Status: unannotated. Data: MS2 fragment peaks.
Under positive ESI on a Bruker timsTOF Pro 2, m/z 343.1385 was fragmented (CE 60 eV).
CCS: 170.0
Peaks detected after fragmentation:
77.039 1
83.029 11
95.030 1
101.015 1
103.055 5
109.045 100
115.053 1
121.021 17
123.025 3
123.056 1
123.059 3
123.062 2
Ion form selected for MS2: [M+H]+
Write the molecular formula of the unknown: C15H17F3N4O2
Anyone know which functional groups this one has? urea; benzene ring; aryl fluoride
Annotation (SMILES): CC(C)(CNC(=O)NCc1nc(C(F)F)no1)c1ccc(F)cc1
